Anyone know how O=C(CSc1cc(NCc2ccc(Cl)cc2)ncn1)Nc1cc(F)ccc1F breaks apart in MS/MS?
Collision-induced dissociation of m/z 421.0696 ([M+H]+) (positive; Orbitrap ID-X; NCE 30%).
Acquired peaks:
125.0150; 39 / 264.0356; 9 / 292.0305; 100 / 421.0691; 6
